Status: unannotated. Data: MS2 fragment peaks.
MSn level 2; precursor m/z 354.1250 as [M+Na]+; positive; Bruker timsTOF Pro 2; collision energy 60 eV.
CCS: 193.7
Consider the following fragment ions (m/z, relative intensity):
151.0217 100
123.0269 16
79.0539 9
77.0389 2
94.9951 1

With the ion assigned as [M+Na]+, the free molecule has mass 354.1250 - 22.9892 = 331.1358.
Within 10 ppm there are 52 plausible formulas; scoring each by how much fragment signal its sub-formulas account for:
C17H21N3O2S +1.0 ppm, 100%
C10H21N9S2 -1.1 ppm, 100%
C12H16F3N7O -3.2 ppm, 100%
C12H22ClN7S +3.6 ppm, 100%
C14H19F2N3O4 +4.3 ppm, 100%
Both C17H21N3O2S and C10H21N9S2 annotate the same product ions, yet the formula is C17H21N3O2S (+1.0 ppm, RDBE 9).
Interpretation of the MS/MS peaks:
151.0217 C8H7OS+, loss of C9H14N3NaO
123.0269 C7H7S+, loss of C10H14N3NaO2
Substructure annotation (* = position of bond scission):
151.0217 *C(=O)c1cc2c(s1)CCC2
123.0269 *c1cc2c(s1)CCC2
What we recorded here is 3-(1-{4H,5H,6H-cyclopenta[b]thiophene-2-carbonyl}pyrrolidin-2-yl)-5-(propan-2-yl)-1,2,4-oxadiazole, with formula C17H21N3O2S and SMILES CC(C)c1nc(C2CCCN2C(=O)c2cc3c(s2)CCC3)no1.
FYI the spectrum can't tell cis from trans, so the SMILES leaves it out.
